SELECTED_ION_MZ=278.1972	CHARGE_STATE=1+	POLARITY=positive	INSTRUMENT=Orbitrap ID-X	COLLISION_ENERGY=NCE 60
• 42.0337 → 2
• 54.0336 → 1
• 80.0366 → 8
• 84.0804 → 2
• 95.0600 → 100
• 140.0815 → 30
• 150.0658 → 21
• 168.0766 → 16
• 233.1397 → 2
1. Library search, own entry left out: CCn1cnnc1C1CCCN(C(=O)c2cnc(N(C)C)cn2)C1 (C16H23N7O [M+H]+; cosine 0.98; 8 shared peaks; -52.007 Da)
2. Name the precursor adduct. [M+H]+
3. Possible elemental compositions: C14H31NS2 (+0.5 ppm), C14H23N5O (-1.2 ppm), C13H27NO5 (+3.6 ppm)
4. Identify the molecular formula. C14H23N5O
5. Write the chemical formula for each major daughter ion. 150.0658 C7H8N3O+, 95.0600 C5H7N2+, 80.0366 C4H4N2+
6. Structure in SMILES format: CN(C)c1cnc(C(=O)N2CCCC(N(C)C)C2)cn1
7. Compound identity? 5-[3-(dimethylamino)piperidine-1-carbonyl]-N,N-dimethylpyrazin-2-amine
